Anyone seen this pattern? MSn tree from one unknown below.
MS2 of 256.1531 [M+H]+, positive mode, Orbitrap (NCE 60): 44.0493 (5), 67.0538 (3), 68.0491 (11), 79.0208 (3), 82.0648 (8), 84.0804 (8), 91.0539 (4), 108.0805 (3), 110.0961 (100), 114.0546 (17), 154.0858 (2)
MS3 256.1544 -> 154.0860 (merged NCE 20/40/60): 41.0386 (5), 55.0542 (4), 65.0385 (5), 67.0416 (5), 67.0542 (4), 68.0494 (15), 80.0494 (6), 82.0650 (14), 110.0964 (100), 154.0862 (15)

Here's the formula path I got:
C13H22NO4+ -(C5H10O2)-> C8H12NO2+
Formula	C13H21NO4
Smiles	O=C(OC(C)(C)C)N1CCCC1(CC=C)C(=O)O
